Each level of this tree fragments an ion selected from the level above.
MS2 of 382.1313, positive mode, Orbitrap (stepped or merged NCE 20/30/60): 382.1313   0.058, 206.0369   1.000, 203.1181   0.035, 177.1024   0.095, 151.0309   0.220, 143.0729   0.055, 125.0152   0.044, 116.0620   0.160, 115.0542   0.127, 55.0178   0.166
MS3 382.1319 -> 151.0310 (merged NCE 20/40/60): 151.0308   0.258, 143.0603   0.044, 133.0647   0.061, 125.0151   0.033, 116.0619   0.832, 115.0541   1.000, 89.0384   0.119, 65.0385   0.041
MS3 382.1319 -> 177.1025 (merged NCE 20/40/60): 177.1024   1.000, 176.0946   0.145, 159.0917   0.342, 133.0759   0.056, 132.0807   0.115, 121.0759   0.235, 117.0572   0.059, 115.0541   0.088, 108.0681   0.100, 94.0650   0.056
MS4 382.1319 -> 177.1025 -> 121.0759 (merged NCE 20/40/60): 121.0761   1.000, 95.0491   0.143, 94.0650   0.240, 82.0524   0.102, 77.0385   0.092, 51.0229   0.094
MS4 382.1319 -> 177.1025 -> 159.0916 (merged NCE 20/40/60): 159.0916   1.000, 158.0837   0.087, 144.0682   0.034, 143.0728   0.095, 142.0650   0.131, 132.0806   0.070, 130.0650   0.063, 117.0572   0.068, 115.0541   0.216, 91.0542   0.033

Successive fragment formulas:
C21H21ClN3O2+ -(C11H8ClNO)-> C10H13N2O+ -(C3H4O)-> C7H9N2+
C21H21ClN3O2+ -(C11H8ClNO)-> C10H13N2O+ -(H2O)-> C10H11N2+
ADDUCT: [M+H]+
FORMULA: C21H20ClN3O2
SMILES: CC(Nc1ccc2c(c1)CCCC(=O)N2)c1ncc(-c2ccc(Cl)cc2)o1
